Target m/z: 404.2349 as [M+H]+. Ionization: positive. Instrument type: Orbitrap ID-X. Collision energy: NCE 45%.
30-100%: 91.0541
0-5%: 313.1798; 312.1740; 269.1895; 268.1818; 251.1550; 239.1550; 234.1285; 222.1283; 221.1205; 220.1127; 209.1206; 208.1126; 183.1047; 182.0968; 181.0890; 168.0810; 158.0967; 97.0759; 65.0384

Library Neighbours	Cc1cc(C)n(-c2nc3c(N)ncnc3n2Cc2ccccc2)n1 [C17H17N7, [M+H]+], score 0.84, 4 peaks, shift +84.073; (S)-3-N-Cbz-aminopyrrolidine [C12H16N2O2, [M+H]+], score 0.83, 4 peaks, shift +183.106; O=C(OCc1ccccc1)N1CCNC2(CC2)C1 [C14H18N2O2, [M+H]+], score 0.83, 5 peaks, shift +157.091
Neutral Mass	403.2260
Candidate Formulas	C13H33N5O9 (-0.5 ppm), C19H35Cl2N5 (+1.7 ppm), C20H32F3N3S (+1.8 ppm), C18H29N9S (+2.4 ppm), C25H29N3O2 (+4.1 ppm); 33 CHNOPSFCl formulas within 5 ppm
Formula	C25H29N3O2
Precursor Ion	C25H30N3O2+
Fragments	313.1798 C18H23N3O2+, 221.1205 C16H15N+, 91.0541 C7H7+
Rdbe	13
Class	Indoloquinolines
Groups	tertiary amine; carbamate; benzene ring; indole; piperidine
Smiles	CN1CC(CNC(=O)OCc2ccccc2)CC2c3cccc4c3c(cn4C)CC21
Name	metergoline
